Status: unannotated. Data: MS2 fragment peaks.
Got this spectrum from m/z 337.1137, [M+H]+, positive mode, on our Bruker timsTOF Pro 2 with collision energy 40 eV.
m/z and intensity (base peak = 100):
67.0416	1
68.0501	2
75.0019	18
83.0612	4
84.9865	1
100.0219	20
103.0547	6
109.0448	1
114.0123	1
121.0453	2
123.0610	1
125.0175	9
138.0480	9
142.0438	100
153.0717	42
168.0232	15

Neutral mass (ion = [M+H]+): 337.1137 - 1.0073 = 336.1064 Da.
Elemental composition C15H17FN4O2S (+2.4 ppm, RDBE 9), picked from 85 formulas within 10 ppm.
Peak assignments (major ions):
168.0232 C6H6N3OS+, loss of C9H12FNO
153.0717 C9H10FO+, loss of C6H8N4OS
142.0438 C5H8N3S+, loss of C10H10FNO2
103.0547 C8H7+, loss of C7H11FN4O2S
The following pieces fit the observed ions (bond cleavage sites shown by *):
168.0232 *C(=O)Nc1nnc(C2CC2)s1
153.0717 *C(C)c1ccc(OC)c(F)c1
142.0438 *Nc1nnc(C2CC2)s1
Pretty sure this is 3-(5-cyclopropyl-1,3,4-thiadiazol-2-yl)-1-[1-(3-fluoro-4-methoxyphenyl)ethyl]urea, C15H17FN4O2S, SMILES N(C(=O)NC(C)c1ccc(OC)c(F)c1)c1nnc(C2CC2)s1.
